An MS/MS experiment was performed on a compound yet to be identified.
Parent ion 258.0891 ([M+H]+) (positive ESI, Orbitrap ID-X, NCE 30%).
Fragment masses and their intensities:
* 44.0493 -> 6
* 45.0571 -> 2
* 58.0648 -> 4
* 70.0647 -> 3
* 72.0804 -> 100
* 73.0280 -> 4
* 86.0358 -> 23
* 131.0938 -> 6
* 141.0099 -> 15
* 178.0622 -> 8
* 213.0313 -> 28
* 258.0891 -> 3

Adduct [M+H]+ -> M = 258.0891 - 1.0073 = 257.0818 Da
Taking C12H16ClNO3 from the 12 candidates at 5 ppm (-0.2 ppm error, RDBE 5).
Fragments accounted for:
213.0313 C10H10ClO3+, loss of dimethylamine or ethylamine (C2H7N)
141.0099 C7H6ClO+, loss of C5H11NO2
131.0938 C6H13NO2+, loss of C6H4ClO
86.0358 C4H6O2+, loss of C8H11ClNO
72.0804 C4H10N+, loss of C8H7ClO3
Name: meclofenoxate; Formula: C12H16ClNO3; SMILES: CN(C)CCOC(=O)COc1ccc(Cl)cc1
How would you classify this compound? Benzene and substituted derivatives / Phenoxyacetic acid derivatives
